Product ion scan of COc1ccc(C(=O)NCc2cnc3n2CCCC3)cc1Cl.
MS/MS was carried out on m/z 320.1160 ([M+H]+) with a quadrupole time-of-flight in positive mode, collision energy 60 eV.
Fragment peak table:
- 77.039=16% (C6H5+)
- 81.045=12% (C4H5N2+)
- 95.061=17% (C5H7N2+)
- 107.061=19% (C6H7N2+)
- 109.064=16% (C7H9O+)
- 111.000=19% (C6H4Cl+)
- 119.013=10% (C7H3O2+)
- 120.069=12% (C7H8N2+)
- 122.074=36%
- 123.092=37% (C7H11N2+)
- 125.987=20%
- 135.092=100% (C8H11N2+)
- 141.011=13% (C7H6ClO+)
- 150.103=84% (C8H12N3+)
- 169.006=44% (C8H6ClO2+)
- 270.124=9% (C15H16N3O2+)
